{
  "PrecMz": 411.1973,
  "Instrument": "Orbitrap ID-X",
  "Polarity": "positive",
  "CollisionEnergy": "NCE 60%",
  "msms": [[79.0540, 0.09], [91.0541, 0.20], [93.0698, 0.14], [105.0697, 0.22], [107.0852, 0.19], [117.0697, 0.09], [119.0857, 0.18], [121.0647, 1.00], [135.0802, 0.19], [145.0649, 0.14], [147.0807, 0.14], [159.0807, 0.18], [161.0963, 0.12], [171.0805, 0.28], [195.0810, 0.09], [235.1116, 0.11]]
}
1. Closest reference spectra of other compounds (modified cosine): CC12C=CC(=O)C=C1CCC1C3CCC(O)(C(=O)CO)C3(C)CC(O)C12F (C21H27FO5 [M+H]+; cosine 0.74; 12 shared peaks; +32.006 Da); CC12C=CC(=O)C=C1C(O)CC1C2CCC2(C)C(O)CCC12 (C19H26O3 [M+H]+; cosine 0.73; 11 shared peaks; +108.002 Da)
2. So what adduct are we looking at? [M+H]+
3. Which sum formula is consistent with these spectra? C22H28F2O5
4. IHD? 8
5. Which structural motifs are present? ketone, alcohol, steroid-type tetracycle
6. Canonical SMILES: CC1CC2C3CC(F)C4=CC(=O)C=CC4(C)C3(F)C(O)CC2(C)C1(O)C(=O)CO
